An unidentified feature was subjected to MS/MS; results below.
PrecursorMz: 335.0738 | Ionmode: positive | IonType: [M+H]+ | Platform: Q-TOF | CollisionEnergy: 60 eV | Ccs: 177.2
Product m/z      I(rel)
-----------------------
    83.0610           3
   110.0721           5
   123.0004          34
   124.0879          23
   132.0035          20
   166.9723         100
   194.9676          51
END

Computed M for [M+H]+: 335.0738 - 1.0073 = 334.0665
Mass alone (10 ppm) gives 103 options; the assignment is C15H15ClN4OS, error +3.0 ppm, RDBE 10.
Given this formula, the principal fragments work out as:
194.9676 C9H4ClOS+, loss of C6H12N4
166.9723 C8H4ClS+, loss of C7H12N4O
132.0035 C8H4S+, loss of C7H12ClN4O
124.0879 C6H10N3+, loss of C9H6ClNOS
110.0721 C5H8N3+, loss of C10H8ClNOS
We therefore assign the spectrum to CC(CNC(=O)c1sc2ccccc2c1Cl)c1nncn1C, a compound of formula C15H15ClN4OS.
